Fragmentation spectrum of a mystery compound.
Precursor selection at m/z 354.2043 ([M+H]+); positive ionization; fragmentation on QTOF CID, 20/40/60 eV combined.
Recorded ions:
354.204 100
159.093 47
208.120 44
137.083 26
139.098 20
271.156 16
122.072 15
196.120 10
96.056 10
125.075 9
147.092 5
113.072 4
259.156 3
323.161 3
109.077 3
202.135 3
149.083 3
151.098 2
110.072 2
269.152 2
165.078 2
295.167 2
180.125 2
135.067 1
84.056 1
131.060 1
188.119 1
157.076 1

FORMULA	C18H23N7O
GROUPS	amide, tertiary amine, benzene ring, imidazole
SMILES	CNC(=O)C1Cn2c(C)nnc2CN1CCc1nc2ccccc2n1C
